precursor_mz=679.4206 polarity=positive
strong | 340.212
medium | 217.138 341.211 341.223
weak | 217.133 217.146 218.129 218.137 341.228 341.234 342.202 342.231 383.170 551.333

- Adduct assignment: [2M+H]+
- Deduce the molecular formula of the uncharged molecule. C19H25N5O
- Index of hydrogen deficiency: 10
- In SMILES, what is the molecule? CCN1CCN(c2ccc(C(=O)N3CCc4[nH]ncc4C3)cc2)CC1
- Instrument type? Bruker timsTOF Pro 2
- Energy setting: 40 eV
